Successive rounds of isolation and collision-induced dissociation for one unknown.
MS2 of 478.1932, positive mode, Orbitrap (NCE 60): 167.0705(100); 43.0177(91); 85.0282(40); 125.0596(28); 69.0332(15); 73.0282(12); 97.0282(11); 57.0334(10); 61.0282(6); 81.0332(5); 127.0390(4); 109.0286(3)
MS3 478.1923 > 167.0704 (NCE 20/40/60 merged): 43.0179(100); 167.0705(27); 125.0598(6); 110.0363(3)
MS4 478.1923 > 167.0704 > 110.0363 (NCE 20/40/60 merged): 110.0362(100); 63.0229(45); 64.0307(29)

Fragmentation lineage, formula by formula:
C20H32NO12+ -(C11H21NO9)-> C9H11O3+ -(C3H5O)-> C6H6O2+
adduct	[M+NH4]+
formula	C20H28O12
class	Carbohydrates and carbohydrate conjugates
smiles	COc1cc(C(C)=O)ccc1OC1OC(COC2OCC(O)C(O)C2O)C(O)C(O)C1O
name	Neolloydosin
